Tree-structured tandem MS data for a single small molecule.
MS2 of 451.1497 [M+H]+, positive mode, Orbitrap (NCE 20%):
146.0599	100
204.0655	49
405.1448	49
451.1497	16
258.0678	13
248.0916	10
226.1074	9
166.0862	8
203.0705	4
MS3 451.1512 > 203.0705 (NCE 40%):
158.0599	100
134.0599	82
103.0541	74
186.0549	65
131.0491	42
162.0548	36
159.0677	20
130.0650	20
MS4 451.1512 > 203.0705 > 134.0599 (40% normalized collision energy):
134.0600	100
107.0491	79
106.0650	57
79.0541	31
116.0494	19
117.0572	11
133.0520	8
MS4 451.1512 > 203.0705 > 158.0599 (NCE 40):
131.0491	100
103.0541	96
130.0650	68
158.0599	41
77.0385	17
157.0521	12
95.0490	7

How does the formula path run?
C24H23N2O7+ -(C12H12N2O4)-> C12H11O3+
formula: C24H22N2O7
smiles: Cc1cc(=O)oc2cc(OC(C)C(=O)NC(Cc3c[nH]c4ccc(O)cc34)C(=O)O)ccc12
name: 5-hydroxy-N-{2-[(4-methyl-2-oxo-2H-chromen-7-yl)oxy]propanoyl}tryptophan
